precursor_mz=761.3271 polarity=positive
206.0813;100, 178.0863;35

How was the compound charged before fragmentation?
[2M+H]+
Which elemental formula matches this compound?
C19H20N6O3
Functional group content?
amide; benzene ring; piperidine; furan
Proposed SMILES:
Cn1nnnc1-c1cccc(NC(=O)C2CCCCN2C(=O)c2ccco2)c1
Instrument:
Bruker timsTOF Pro 2
Energy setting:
40 eV
CCS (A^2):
269.3
